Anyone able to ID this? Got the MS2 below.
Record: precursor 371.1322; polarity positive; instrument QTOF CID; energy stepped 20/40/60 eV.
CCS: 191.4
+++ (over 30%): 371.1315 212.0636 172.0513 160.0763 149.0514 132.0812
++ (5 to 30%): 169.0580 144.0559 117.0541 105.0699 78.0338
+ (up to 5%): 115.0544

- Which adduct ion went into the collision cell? [M+H]+
- Suggest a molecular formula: C19H16F2N4O2
- What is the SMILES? CC(NC(=O)c1c(C(F)F)nc2ccccn12)c1ccc2c(c1)CC(=O)N2
- Which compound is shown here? 2-(difluoromethyl)-N-[1-(2-oxo-2,3-dihydro-1H-indol-5-yl)ethyl]imidazo[1,2-a]pyridine-3-carboxamide
